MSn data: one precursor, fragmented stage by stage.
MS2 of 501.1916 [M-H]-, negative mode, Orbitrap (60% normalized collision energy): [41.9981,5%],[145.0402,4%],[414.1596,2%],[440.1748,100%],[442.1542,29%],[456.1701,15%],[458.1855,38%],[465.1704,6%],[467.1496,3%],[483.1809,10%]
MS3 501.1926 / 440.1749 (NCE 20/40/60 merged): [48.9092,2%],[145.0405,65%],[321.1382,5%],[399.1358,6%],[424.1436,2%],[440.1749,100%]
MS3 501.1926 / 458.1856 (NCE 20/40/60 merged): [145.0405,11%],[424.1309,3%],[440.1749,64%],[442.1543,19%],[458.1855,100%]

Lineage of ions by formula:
C31H25N4O3-, minus CH3NO2 gives C30H22N3O-
C31H25N4O3-, minus CHNO gives C30H24N3O2-
formula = C31H26N4O3
smiles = Cc1c(-c2ccc(C(N)=O)c3[nH]c4cc(C(C)(C)O)ccc4c23)cccc1-n1cnc2ccccc2c1=O
